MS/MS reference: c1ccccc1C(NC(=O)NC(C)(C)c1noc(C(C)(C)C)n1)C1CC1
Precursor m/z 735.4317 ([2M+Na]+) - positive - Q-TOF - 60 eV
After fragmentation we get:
 Peak m/z    Int. % Annotation
-----------------------------
  131.086         2   C10H11+
  253.132        20 C14H18N2NaO+
  379.211       100 C20H28N4NaO2+
